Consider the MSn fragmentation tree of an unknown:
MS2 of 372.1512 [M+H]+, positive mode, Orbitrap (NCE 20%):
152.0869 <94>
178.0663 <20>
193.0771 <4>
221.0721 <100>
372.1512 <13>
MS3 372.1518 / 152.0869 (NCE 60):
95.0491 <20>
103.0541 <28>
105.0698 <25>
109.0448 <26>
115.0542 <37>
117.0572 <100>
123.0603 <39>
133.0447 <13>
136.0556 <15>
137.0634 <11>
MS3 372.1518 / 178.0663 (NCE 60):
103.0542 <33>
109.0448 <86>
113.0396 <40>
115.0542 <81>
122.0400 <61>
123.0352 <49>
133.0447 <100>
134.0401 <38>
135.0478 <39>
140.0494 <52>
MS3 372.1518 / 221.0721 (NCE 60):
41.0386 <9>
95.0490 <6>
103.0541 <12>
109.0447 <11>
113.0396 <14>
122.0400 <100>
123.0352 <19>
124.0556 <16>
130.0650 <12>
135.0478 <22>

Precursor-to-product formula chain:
C20H20F2N3O2+, minus C11H9FN2O2 gives C9H11FN+
C20H20F2N3O2+, minus C10H11FN2O gives C10H9FNO+
C20H20F2N3O2+, minus C9H10FN gives C11H10FN2O2+
Q: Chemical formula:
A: C20H19F2N3O2
Q: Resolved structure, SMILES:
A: O=C(NC1CCN(c2ccccc2F)C1=O)N1CCc2cc(F)ccc2C1
